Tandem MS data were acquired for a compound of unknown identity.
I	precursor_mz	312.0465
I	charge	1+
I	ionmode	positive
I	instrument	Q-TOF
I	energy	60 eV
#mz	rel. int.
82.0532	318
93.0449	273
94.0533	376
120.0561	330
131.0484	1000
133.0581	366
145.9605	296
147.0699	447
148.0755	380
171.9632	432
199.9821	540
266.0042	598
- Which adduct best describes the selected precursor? [M+H]+
- Which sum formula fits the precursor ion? C11H15BrN5O+
- Give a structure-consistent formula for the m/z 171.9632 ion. C5H5BrN2+
- What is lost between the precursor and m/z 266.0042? C2H6O
- Empirical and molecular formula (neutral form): C11H14BrN5O
- Functional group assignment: methoxy; pyrazole; pyrimidine; aryl bromide
- Which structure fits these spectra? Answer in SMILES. COCCn1cc(Nc2ncnc(C)c2Br)cn1
